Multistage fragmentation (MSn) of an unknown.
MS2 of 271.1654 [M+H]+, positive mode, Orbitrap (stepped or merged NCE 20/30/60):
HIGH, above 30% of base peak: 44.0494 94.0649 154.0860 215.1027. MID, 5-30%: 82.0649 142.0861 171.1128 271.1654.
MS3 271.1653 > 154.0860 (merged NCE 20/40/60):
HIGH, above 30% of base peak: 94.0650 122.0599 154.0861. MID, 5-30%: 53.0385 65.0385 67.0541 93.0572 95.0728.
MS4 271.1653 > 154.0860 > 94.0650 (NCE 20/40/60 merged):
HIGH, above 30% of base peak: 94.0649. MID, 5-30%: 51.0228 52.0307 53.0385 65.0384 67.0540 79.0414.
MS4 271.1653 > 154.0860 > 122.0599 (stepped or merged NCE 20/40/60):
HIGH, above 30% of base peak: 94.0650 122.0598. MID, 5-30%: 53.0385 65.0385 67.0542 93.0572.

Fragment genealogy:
C13H23N2O4+ -(C5H11NO2)-> C8H12NO2+ -(C2H4O2)-> C6H8N+
C13H23N2O4+ -(C5H11NO2)-> C8H12NO2+ -(CH4O)-> C7H8NO+
What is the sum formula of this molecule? C13H22N2O4. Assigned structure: COC(=O)C1CNCC12CN(C(=O)OC(C)(C)C)C2.
